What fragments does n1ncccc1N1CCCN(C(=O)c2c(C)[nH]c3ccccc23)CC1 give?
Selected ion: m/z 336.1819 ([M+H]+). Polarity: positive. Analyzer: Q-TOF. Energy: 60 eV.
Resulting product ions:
**abundant** 158.0608 130.0655
**less abundant** 136.0875 108.0562 103.0547 122.0716 77.0387 128.0502
**low abundance** 162.1034 134.0715 81.0453 179.1300 96.0563 95.0607 124.0876
